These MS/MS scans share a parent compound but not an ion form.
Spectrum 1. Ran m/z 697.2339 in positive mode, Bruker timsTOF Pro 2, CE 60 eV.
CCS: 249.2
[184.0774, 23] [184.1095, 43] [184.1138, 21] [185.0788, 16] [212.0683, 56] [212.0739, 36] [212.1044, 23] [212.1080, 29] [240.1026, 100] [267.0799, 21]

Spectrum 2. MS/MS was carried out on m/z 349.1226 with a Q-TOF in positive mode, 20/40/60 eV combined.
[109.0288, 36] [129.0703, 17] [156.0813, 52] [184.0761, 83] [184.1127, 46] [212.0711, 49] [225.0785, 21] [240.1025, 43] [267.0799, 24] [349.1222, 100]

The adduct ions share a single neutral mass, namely 348.1133 from 697.2339 as [2M+H]+; 348.1153 from 349.1226 as [M+H]+.
Formula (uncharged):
C17H20N2O4S
Which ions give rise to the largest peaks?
from the [2M+H]+ precursor, 267.0799 C12H15N2O3S+, 240.1026 C15H14NO2+, 212.1080 C14H14NO+, 212.0739 C10H14NO2S+
Report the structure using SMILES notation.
Cc1ccoc1C(=O)N1CCCc2ccc(S(=O)(=O)N(C)C)cc21
Compound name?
N,N-dimethyl-1-(3-methylfuran-2-carbonyl)-1,2,3,4-tetrahydroquinoline-7-sulfonamide
